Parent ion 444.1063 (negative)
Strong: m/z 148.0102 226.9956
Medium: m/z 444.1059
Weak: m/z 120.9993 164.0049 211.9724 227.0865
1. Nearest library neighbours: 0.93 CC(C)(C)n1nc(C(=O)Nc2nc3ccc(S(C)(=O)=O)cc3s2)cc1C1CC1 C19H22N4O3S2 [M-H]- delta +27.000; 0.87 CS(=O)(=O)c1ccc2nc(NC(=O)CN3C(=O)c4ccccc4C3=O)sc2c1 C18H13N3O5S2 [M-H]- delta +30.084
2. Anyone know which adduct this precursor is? [M-H]-
3. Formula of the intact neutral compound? C21H23N3O4S2
4. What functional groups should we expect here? amide, sulfone, benzene ring, thiazole
5. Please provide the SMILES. Cc1cccc(C(=O)NC(C(=O)Nc2nc3ccc(S(C)(=O)=O)cc3s2)C(C)C)c1
6. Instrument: Bruker timsTOF Pro 2
7. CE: stepped 20/40/60 eV
8. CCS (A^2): 216.0
